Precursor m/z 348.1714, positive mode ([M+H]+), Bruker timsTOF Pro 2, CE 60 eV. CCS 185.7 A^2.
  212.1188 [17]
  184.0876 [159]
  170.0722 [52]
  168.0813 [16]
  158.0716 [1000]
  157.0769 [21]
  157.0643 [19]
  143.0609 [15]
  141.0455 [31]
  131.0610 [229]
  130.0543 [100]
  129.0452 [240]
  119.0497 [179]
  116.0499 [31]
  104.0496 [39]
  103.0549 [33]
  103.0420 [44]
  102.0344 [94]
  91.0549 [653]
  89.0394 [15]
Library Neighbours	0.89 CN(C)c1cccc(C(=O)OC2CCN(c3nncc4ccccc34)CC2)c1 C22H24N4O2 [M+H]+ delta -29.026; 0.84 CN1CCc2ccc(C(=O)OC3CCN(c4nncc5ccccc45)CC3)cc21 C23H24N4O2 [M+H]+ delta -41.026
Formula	C21H21N3O2
Fragments	158.0716 C9H8N3+, 131.0610 C8H7N2+, 129.0452 C8H5N2+, 119.0497 C8H7O+, 91.0549 C7H7+
Name	1-(phthalazin-1-yl)piperidin-4-yl 2-methylbenzoate
Smiles	c1(C(=O)OC2CCN(c3nncc4ccccc34)CC2)ccccc1C
